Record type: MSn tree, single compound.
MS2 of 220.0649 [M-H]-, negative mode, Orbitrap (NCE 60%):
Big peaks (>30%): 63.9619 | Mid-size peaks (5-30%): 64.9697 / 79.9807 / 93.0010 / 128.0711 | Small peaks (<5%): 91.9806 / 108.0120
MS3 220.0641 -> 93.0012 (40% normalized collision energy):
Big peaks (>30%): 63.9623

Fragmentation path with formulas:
C8H14NO4S- -(C6H9NO2)-> C2H5O2S-
FORMULA: C8H15NO4S
SMILES: CCS(=O)(=O)N1CCC(C(=O)O)CC1
NAME: 1-(ethylsulfonyl)piperidine-4-carboxylic acid
